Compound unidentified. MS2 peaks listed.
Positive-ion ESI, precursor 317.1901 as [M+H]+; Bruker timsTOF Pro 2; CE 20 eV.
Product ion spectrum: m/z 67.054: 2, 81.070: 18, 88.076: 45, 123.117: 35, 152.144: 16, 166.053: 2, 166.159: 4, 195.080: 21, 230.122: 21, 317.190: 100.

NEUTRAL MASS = 316.1821
PRECURSOR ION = C15H29N2O3S+
FRAGMENTS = 230.122 C11H20NO2S+; 152.144 C10H18N+; 123.117 C9H15+; 88.076 C4H10NO+; 81.070 C6H9+
NEUTRAL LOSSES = C4H9NO (morpholine) to 230.122
FORMULA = C15H28N2O3S
RDBE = 3
GROUPS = secondary amine, sulfonamide, morpholine
SMILES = O1CCN(S(=O)(=O)CCNC2CCCC(C3CC3)C2)CC1
NAME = 3-cyclopropyl-N-[2-(morpholine-4-sulfonyl)ethyl]cyclohexan-1-amine
